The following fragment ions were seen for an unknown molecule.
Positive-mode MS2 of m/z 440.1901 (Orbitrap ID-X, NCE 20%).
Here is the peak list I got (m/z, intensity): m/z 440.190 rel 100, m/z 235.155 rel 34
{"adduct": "[M+H]+", "formula": "C20H24F3N5O3", "smiles": "c1(NC(=O)CN2CCC(c3nn(C)c(=O)n3C3CC3)CC2)ccc(OC(F)(F)F)cc1"}
